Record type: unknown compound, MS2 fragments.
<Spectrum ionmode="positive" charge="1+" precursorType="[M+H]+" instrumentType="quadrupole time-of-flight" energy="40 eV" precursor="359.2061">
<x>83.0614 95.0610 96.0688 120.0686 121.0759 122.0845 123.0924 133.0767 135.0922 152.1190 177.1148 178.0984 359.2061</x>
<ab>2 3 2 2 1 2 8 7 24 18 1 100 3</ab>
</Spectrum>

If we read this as [M+H]+, the neutral should be 359.2061 - 1.0073 = 358.1988 Da.
Candidates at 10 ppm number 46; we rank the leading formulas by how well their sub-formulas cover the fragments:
C17H25F3N4O +2.2 ppm, 100%
C15H22N10O +2.8 ppm, 100%
C15H30N6S2 +4.2 ppm, 100%
C19H26N4O3 -4.7 ppm, 100%
C14H26N6O5 +6.6 ppm, 100%
Same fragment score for C17H25F3N4O and C15H22N10O; reported formula C17H25F3N4O (error +2.2 ppm, RDBE 6).
Fragment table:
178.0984 C9H12N3O+, loss of C8H14F3N
135.0922 C8H11N2+, loss of C9H15F3N2O
Putative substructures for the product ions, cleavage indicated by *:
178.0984 *C(=O)N1CCC(c2nccn2C)C1
135.0922 *CCC(C*)c1nccn1C
The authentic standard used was 3-(1-methyl-1H-imidazol-2-yl)-N-{[(1S,2R)-2-(trifluoromethyl)cyclohexyl]methyl}pyrrolidine-1-carboxamide, C17H25F3N4O, SMILES Cn1ccnc1C1CCN(C(=O)NCC2CCCCC2C(F)(F)F)C1.
